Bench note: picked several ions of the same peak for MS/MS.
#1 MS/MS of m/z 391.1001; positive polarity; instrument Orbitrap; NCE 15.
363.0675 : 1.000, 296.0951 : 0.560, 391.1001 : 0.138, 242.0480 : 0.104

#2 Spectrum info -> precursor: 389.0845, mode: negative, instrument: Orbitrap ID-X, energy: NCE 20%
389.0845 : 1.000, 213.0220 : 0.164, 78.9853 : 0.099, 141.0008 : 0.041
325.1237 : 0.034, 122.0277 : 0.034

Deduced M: 390.0928 from 391.1001 as [M+H]+; 390.0918 from 389.0845 as [M-H]-.
1. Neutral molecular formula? C15H22N2O6S2
2. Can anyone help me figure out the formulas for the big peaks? from the [M-H]- precursor, 213.0220 C9H9O4S-, 141.0008 C6H5O2S-, 122.0277 C3H8NO2S-, 78.9853 CH3O2S-
3. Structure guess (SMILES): CCOC(=O)c1cccc(S(=O)(=O)N2CCCC(NS(C)(=O)=O)C2)c1
